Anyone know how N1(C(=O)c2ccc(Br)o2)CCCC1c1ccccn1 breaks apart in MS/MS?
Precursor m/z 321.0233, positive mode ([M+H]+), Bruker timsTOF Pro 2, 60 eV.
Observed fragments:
[
(78.0337,3)
(90.0469,4)
(92.0493,3)
(93.0573,6)
(116.9336,12)
(117.0580,100)
(119.0719,4)
(130.0660,17)
(132.0811,16)
(172.9240,23)
]
CCS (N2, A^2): 161.4
